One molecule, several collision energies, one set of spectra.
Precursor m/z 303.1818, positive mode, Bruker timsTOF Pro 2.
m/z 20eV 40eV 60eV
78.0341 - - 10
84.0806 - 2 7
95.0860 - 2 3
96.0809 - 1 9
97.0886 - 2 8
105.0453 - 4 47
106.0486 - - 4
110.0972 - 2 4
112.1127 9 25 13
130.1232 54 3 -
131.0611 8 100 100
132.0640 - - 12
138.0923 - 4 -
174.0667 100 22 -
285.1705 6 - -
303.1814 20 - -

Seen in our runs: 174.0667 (C9H8N3O+) tops the low-energy scan, 131.0611 (C8H7N2+) tops the high-energy scan.
Precursor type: [M+H]+. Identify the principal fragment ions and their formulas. 174.0667 C9H8N3O+; 131.0611 C8H7N2+; 130.1232 C7H16NO+; 112.1127 C7H14N+; 105.0453 C6H5N2+. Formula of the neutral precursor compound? C16H22N4O2. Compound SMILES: CC(C)(O)C1CCCN1C(=O)NCc1cn2ccccc2n1.
